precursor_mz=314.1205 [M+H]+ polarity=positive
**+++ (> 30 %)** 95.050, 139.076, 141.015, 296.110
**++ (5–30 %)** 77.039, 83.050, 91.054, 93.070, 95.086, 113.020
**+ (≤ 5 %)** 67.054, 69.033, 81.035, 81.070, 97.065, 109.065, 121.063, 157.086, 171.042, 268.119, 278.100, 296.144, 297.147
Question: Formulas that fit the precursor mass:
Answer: C15H17F2NO4 (+2.1 ppm), C16H13F2N5 (-2.2 ppm), C13H22F3NS2 (-4.3 ppm); 43 CHNOPSFCl formulas within 10 ppm
Question: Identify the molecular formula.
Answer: C15H17F2NO4
Question: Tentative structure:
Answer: O1CCC(C(CNC(=O)c2cc(F)cc(F)c2)C(=O)O)CC1
Question: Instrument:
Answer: Bruker timsTOF Pro 2
Question: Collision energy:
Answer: 20/40/60 eV combined
Question: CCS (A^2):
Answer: 240.1
